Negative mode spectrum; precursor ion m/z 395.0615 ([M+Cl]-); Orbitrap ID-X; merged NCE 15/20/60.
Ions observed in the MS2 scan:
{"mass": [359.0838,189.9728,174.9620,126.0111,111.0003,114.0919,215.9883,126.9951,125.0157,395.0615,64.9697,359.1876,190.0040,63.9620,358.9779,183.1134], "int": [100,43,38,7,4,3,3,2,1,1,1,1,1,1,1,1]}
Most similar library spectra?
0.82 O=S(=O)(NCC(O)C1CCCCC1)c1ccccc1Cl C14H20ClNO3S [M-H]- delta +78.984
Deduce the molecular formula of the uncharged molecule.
C15H21ClN2O4S
Structural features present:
amide, alcohol, sulfonamide, benzene ring, aryl chloride
Please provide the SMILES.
CC(NS(=O)(=O)c1ccc(Cl)cc1)C(=O)NCC1(O)CCCC1
